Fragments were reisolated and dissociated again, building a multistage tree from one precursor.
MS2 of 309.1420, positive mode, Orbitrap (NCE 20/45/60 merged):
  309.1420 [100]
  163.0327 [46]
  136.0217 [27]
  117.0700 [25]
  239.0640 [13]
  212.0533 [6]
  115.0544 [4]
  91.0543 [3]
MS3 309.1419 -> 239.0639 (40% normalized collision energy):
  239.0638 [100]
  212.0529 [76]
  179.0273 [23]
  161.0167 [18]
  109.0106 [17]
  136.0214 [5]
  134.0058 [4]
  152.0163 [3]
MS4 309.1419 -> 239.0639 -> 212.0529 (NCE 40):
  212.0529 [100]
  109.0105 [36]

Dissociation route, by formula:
C19H21N2S+ -(C5H10)-> C14H11N2S+ -(CHN)-> C13H10NS+
Precursor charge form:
[M+H]+
Determine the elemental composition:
C19H20N2S
Top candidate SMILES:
C1(C(C)C)CN2C(=NC1c1ccccc1)Sc1ccccc12
